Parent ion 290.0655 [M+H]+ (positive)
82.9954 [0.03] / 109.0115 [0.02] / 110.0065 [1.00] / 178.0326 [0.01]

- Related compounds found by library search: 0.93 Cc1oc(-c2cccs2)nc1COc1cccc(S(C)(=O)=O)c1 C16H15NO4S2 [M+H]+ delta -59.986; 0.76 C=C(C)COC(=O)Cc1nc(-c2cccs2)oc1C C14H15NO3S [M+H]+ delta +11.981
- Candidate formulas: C12H13F2NO3S (-0.7 ppm), C15H12FNO2S (+3.3 ppm), C18H11NOS (+7.2 ppm); 44 CHNOPSFCl formulas within 10 ppm
- Predicted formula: C15H12FNO2S
- Deduced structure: C(Oc1ccccc1F)c1nc(-c2cccs2)oc1C
- Which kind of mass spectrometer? Bruker timsTOF Pro 2
- CE: 60 eV
- CCS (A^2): 162.6
